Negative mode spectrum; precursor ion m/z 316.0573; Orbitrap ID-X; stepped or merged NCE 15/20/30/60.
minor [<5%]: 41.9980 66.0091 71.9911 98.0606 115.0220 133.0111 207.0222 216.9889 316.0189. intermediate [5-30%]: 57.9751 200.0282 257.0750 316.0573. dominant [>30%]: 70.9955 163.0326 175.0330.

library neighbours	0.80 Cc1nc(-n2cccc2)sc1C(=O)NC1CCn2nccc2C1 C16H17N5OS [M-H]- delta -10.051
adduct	[M-H]-
neutral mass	317.0657
formula	C15H15N3OS2
fragments	200.0282 C10H6N3S-, 175.0330 C9H7N2S-, 163.0326 C8H7N2S-
smiles	Cc1nc(-n2cccc2)sc1C(=O)NCCc1ccsc1
